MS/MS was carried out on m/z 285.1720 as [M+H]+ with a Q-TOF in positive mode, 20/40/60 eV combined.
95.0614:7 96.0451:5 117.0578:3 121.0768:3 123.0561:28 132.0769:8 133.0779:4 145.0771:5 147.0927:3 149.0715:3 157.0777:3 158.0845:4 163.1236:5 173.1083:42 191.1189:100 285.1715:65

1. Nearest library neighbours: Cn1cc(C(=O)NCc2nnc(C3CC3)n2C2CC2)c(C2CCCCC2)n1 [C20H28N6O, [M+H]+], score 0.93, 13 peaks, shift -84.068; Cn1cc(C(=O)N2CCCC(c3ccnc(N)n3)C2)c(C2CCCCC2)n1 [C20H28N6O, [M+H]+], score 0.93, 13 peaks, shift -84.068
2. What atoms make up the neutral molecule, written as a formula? C16H20N4O
3. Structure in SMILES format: Cn1cc(C(=O)Nc2ccncc2)c(C2CCCCC2)n1
